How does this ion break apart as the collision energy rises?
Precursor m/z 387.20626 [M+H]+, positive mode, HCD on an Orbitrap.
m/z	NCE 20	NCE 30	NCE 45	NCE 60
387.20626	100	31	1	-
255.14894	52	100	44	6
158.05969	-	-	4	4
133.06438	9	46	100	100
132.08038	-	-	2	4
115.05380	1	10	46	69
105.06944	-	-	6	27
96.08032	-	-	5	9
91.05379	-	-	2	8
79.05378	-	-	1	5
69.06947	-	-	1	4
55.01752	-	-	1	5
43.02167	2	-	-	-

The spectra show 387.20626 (C25H27N2O2+) as the strongest signal at low energy, with 133.06438 (C9H9O+) taking its place at high energy.
Q: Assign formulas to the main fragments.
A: 255.14894 C16H19N2O+; 133.06438 C9H9O+; 115.05380 C9H7+; 105.06944 C8H9+
Q: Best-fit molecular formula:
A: C25H26N2O2
Q: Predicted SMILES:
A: CCC(CC)(C1=NC2c3ccccc3CC2O1)C1=NC2c3ccccc3CC2O1
